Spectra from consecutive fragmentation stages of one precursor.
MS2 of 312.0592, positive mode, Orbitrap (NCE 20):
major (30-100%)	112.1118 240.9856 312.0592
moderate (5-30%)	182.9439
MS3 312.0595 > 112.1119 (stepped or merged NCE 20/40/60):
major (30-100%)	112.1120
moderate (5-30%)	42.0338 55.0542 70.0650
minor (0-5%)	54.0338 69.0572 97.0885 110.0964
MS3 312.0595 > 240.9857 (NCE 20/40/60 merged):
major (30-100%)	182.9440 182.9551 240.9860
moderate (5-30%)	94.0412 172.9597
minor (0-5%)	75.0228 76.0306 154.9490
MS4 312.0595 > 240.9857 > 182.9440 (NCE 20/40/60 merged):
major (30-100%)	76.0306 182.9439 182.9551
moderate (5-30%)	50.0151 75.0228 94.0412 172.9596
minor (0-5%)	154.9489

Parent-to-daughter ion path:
C14H19BrNO2+ -(C7H5BrO2)-> C7H14N+
C14H19BrNO2+ -(C4H9N)-> C10H10BrO2+ -(C3H6O)-> C7H4BrO+
Question: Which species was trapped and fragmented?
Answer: [M+H]+
Question: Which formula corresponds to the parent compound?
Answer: C14H18BrNO2
Question: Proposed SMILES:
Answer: C1CCCN1CC(C)OC(=O)c1ccc(Br)cc1
